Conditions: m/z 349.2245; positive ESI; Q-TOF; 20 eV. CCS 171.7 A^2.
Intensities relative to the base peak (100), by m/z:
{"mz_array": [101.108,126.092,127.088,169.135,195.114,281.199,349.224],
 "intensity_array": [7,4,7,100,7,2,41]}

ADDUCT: [M+H]+
NEUTRAL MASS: 348.2161
FORMULA: C18H28N4O3
FRAGMENTS: 195.114 C10H15N2O2+; 169.135 C9H17N2O+; 127.088 C6H11N2O+; 126.092 C7H12NO+; 101.108 C5H13N2+
SMILES: Cc1noc(C)c1C(C)CNC(=O)N1CCCN(C(=O)C2CC2)CC1
NAME: 4-cyclopropanecarbonyl-N-[2-(3,5-dimethyl-1,2-oxazol-4-yl)propyl]-1,4-diazepane-1-carboxamide
